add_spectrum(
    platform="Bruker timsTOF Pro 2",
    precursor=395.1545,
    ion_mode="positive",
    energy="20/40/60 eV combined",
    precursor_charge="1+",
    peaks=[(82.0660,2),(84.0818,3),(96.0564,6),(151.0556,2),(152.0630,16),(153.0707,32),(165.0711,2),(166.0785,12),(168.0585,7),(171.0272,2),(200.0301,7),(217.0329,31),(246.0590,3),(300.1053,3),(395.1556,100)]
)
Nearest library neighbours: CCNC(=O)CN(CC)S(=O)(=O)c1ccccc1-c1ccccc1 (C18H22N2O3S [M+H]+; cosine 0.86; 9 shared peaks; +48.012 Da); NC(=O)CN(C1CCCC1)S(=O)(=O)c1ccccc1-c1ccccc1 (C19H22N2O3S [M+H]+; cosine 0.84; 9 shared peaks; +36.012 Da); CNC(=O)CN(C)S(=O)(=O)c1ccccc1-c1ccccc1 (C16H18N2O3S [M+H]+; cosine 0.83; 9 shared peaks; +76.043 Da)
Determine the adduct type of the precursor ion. [M+H]+
Molecular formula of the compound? C21H22N4O2S
Which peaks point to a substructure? 84.0818 = tetrahydropyridinium (piperidine type)
Annotation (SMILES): O=S(=O)(c1ccccc1-c1ccccc1)N1CCC(Nc2cccnn2)CC1
